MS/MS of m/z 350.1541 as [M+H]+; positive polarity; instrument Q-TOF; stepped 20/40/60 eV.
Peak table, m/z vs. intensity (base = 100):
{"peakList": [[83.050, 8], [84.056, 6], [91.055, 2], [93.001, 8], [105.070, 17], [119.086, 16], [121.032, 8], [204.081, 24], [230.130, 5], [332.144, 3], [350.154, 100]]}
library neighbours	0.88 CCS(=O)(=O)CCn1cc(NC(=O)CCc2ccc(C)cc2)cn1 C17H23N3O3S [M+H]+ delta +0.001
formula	C17H23N3O3S
fragments	119.086 C9H11+, 105.070 C8H9+, 93.001 C2H5O2S+
diagnostic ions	91.055 = benzyl/tropylium
smiles	CCS(=O)(=O)CCn1cc(NC(=O)CCc2cccc(C)c2)cn1
